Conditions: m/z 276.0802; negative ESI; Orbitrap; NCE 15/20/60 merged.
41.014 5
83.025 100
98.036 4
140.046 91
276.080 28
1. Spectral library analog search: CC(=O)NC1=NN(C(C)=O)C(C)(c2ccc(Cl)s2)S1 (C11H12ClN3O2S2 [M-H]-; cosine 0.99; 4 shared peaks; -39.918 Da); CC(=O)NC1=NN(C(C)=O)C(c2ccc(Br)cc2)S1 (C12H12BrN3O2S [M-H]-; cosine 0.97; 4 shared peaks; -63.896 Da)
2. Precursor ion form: [M-H]-
3. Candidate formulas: C8H16ClN7S (-0.6 ppm), C15H16ClNO2 (+1.9 ppm), C14H16NO3P (+2.5 ppm), C13H15N3O2S (-3.7 ppm), C7H14F3N3O5 (-3.9 ppm); 15 CHNOPSFCl formulas within 5 ppm
4. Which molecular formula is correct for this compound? C13H15N3O2S
5. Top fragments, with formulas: 140.046 C5H6N3O2-, 98.036 C3H4N3O-, 83.025 C3H3N2O-, 41.014 CHN2-
6. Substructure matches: amide, thioether, benzene ring
7. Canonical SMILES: CC(=O)NC1=NN(C(C)=O)C(C)(c2ccccc2)S1
